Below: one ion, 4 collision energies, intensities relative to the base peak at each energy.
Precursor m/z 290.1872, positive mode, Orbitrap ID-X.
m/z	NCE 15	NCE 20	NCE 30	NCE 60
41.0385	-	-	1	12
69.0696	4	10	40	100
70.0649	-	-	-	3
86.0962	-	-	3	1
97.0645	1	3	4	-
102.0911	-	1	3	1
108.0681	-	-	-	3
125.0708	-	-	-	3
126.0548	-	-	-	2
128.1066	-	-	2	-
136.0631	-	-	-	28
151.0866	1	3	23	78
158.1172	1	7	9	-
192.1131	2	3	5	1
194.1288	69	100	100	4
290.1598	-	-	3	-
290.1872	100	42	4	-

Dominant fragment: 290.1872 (C16H24N3O2+) at low energy, 69.0696 (C5H9+) at high energy.
- How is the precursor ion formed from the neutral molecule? [M+H]+
- Annotated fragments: 194.1288 C10H16N3O+; 151.0866 C8H11N2O+; 136.0631 C7H8N2O+; 69.0696 C5H9+; 41.0385 C3H5+
- From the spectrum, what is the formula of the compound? C16H23N3O2
- Suggested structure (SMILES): COc1ccc(N2CCN(C(=O)C3CCCC3)CC2)nc1
